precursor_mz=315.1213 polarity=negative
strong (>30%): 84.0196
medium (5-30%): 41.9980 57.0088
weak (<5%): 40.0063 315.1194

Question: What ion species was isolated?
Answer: [M-H]-
Question: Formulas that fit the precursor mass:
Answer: C14H16N6O3 (+0.6 ppm), C9H16F4N6O2 (+4.7 ppm), C13H20N2O7 (+4.8 ppm); 27 CHNOPSFCl formulas within 5 ppm
Question: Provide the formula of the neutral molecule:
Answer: C14H16N6O3
Question: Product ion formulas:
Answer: 84.0196 C2H2N3O-, 41.9980 CNO-
Question: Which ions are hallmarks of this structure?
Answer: 41.9980 = cyanate
Question: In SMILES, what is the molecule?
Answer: n1onc(C(=O)NN=Cc2ccc(N3CCOCC3)cc2)c1N
Question: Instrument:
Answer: Orbitrap ID-X
Question: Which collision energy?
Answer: NCE 30
